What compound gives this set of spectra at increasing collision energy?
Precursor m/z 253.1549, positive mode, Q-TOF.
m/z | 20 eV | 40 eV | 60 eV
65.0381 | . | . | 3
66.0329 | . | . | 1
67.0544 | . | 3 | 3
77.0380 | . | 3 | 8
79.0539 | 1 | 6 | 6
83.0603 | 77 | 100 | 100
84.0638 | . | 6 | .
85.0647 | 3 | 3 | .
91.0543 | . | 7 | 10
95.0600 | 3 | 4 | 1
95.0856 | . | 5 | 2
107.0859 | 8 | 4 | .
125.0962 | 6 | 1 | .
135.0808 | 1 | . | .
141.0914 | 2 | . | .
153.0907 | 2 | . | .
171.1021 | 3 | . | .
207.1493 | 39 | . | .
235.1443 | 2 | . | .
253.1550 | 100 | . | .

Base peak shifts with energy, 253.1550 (C13H21N2O3+) first, then 83.0603 (C4H7N2+) at the top of the ramp.
ADDUCT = [M+H]+
FORMULA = C13H20N2O3
NAME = 2-methyl-2-(4-methyl-1H-pyrazol-1-yl)-3-(oxan-4-yl)propanoic acid
SMILES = Cc1cnn(C(C)(CC2CCOCC2)C(=O)O)c1
